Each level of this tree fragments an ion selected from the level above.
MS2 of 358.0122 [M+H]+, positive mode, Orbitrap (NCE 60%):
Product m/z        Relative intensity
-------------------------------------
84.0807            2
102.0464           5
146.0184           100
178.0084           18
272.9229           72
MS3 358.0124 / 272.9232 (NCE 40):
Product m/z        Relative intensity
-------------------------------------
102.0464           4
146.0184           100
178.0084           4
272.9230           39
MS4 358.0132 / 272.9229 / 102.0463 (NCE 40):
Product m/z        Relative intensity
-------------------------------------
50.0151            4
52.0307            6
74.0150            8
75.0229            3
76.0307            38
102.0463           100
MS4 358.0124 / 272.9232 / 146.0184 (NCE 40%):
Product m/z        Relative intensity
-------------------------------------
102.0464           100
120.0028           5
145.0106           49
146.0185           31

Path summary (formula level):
C14H17INS+, minus C5H11N gives C9H6IS+, minus I gives C9H6S+
Composition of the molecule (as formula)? C14H16INS
Molecular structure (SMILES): Ic1ccc2scc(CN3CCCCC3)c2c1
